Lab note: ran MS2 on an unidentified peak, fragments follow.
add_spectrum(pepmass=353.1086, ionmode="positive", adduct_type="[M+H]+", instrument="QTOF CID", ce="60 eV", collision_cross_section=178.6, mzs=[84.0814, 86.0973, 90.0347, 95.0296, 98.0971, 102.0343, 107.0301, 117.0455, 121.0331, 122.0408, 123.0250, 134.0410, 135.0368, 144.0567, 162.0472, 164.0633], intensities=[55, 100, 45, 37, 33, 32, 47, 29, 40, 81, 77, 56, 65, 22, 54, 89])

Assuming [M+H]+, what neutral mass results? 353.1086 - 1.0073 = 352.1013 Da.
formula_candidates=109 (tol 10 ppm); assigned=C15H17FN4O3S; error=+2.2 ppm; rdbe=9
Top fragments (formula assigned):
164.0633 C8H7FN3+, loss of C7H11NO3S
162.0472 C8H5FN3+, loss of C7H13NO3S
95.0296 C6H4F+, loss of C9H14N4O3S
86.0973 C5H12N+, loss of C10H6FN3O3S
84.0814 C5H10N+, loss of C10H8FN3O3S; tetrahydropyridinium (piperidine type)
Confirmed: O=C(CS(=O)(=O)c1nnc(-c2ccccc2F)[nH]1)N1CCCCC1 (C15H17FN4O3S).
